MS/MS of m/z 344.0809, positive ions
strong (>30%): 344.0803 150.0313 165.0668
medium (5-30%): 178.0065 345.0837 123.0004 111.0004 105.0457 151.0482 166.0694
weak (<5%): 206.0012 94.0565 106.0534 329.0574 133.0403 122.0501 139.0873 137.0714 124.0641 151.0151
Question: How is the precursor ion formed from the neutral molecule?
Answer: [M+H]+
Question: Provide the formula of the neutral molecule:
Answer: C17H14ClN3O3
Question: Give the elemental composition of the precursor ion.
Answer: C17H15ClN3O3+
Question: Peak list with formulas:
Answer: 329.0574 C16H12ClN3O3+; 206.0012 C10H5ClNO2+; 178.0065 C9H5ClNO+; 111.0004 C6H4Cl+; 106.0534 C6H6N2+
Question: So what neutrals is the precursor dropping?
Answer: CH3 (a methyl radical) to 329.0574
Question: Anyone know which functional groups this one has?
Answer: amide; methoxy; benzene ring; pyridine; aryl chloride
Question: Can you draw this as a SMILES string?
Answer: COc1ncc(C)cc1NC(=O)c1cc(-c2cccc(Cl)c2)no1
Question: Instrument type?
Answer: Bruker timsTOF Pro 2
Question: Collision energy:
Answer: stepped 20/40/60 eV
Question: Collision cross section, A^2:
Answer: 190.8
